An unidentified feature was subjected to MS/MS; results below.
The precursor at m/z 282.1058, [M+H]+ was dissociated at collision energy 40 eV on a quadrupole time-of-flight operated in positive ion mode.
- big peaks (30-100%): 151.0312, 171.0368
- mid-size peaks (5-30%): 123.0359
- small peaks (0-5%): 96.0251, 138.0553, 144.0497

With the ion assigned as [M+H]+, the free molecule has mass 282.1058 - 1.0073 = 281.0985.
Formula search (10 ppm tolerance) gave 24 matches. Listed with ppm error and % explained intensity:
C15H17ClFNO +0.9 ppm, 96%
C14H17FNO2P +1.5 ppm, 100%
C13H13F2N3O2 +3.3 ppm, 100%
C8H14ClF2N7 +6.4 ppm, 97%
C16H12FN3O +7.4 ppm, 96%
Parsimony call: C13H13F2N3O2 (+3.3 ppm, RDBE 8) beats C14H17FNO2P, which covers the fragments equally but needs more heteroatom kinds.
Product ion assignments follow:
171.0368 C7H5F2N2O+, loss of C6H9NO
138.0553 C7H8NO2+, loss of C6H6F2N2
Assign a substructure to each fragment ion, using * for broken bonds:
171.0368 *C(=O)Nc1ccc(C(F)F)nc1
138.0553 *C(=O)c1cc(CCC)on1
The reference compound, CCCc1cc(C(=O)Nc2ccc(C(F)F)nc2)no1, has the formula C13H13F2N3O2.
